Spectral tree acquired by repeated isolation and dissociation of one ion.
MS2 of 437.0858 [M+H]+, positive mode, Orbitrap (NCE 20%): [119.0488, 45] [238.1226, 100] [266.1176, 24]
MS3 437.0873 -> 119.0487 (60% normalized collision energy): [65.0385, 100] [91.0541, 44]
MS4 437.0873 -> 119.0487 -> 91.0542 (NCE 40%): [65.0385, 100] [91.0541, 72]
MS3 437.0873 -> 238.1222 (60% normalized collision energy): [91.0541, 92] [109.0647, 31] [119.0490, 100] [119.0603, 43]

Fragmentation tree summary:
C23H22BrN2O2+ -(C15H15BrN2O)-> C8H7O+ -(CO)-> C7H7+
C23H22BrN2O2+ -(C7H6BrNO)-> C16H16NO+
formula: C23H21BrN2O2
smiles: Cc1ccc(C(=O)NC(Cc2ccccc2)C(=O)Nc2ccc(Br)cc2)cc1
